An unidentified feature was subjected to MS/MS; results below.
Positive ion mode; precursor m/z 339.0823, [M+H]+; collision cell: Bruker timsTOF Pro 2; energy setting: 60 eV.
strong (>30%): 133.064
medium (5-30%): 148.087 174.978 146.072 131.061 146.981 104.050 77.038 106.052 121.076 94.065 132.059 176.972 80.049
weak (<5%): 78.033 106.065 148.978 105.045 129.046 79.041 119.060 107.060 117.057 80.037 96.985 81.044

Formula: C15H13ClF2N4O
Smiles: Nc1ccc(C2CCCN2C(=O)c2ccc(F)c(Cl)c2F)nn1
